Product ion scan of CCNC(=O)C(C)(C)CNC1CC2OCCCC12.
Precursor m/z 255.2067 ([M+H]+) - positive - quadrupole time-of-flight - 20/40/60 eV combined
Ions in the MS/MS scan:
m/e       height    Ion
81.0570   3.2       C5H7N+
83.0490   44.5      C5H7O+
96.0810   14.9      C6H10N+
98.0963   3.9       C6H12N+
111.0806  4.0       C7H11O+
116.1072  10.5      C6H14NO+
128.1072  4.6       C7H14NO+
140.1073  40.3      C8H14NO+
255.2073  100.0     C14H27N2O2+
